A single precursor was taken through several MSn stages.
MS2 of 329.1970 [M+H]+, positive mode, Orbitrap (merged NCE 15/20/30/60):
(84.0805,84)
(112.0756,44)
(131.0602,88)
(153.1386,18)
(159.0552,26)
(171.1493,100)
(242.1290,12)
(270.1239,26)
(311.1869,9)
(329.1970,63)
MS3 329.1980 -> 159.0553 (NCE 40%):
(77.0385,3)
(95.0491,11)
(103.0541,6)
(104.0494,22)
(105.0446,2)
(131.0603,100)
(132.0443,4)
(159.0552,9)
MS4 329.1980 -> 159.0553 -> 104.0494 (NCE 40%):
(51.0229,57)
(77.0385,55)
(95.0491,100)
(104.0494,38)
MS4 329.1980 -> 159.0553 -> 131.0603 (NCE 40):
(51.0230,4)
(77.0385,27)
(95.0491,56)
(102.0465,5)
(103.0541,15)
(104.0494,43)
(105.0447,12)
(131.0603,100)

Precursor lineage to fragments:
C18H25N4O2+ -(C9H18N2O)-> C9H7N2O+ -(C2HNO)-> C7H6N+
C18H25N4O2+ -(C9H18N2O)-> C9H7N2O+ -(CO)-> C8H7N2+
Which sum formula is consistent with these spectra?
C18H24N4O2
Inferred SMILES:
CCCNC(=O)C1CCCN(C(=O)Cc2ccc3cn[nH]c3c2)C1
